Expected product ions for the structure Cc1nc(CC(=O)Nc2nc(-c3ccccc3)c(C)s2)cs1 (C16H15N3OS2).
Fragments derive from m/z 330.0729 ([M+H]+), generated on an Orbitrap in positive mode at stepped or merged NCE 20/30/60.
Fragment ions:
strong (>30%): 191.064 [C10H11N2S+] 330.073 [C16H16N3OS2+]
medium (5-30%): 70.995 112.021 [C5H6NS+] 140.016 [C6H6NOS+] 149.042
weak (<5%): 130.032 217.043 [C11H9N2OS+]
